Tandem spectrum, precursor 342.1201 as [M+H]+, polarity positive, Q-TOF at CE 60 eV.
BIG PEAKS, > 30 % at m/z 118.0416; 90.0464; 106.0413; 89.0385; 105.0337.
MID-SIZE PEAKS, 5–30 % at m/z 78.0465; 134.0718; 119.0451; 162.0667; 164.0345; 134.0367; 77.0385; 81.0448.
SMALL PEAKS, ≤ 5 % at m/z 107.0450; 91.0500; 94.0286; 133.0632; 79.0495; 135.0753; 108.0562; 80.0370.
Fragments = 164.0345 C8H6NO3+, 162.0667 C8H8N3O+, 134.0718 C7H8N3+, 118.0416 C6H4N3+, 106.0413 C5H4N3+, 105.0337 C7H5O+, 90.0464 C7H6+, 89.0385 C7H5+
Formula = C16H15N5O4
Groups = amide; nitro; benzene ring; furan
Smiles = Cc1cc([N+](=O)[O-])ccc1C(=O)NCCc1nnc(-c2ccco2)[nH]1
